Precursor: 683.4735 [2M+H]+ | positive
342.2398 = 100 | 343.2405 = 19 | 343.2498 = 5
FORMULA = C18H27N7
INSTRUMENT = Bruker timsTOF Pro 2
COLLISION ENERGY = 20 eV
CCS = 266.8
